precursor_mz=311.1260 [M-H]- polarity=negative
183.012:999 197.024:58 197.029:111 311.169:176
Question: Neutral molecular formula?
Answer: C15H16N6O2
Question: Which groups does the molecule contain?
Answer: amide, pyridine, pyrazole
Question: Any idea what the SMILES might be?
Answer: Cn1cc(-c2nn(C)cc2C(=O)NCc2ccc(O)nc2)cn1
Question: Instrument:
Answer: Bruker timsTOF Pro 2
Question: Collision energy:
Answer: 40 eV
Question: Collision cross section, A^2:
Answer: 192.1
